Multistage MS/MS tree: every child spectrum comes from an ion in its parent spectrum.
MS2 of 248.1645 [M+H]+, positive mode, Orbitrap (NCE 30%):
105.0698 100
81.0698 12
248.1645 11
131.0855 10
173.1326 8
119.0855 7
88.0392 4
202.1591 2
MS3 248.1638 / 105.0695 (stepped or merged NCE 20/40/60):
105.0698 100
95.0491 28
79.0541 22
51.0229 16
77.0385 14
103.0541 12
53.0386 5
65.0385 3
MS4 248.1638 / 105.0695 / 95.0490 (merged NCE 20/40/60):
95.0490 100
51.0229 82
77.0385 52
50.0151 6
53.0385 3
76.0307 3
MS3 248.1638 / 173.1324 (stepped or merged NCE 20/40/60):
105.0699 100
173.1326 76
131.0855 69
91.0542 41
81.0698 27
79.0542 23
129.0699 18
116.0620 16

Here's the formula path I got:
C15H22NO2+, minus C7H13NO2 gives C8H9+
C15H22NO2+, minus C2H5NO2 gives C13H17+
1. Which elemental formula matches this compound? C15H21NO2
2. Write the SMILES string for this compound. Cc1ccc(C2C(C)CCCN2CC(=O)O)cc1
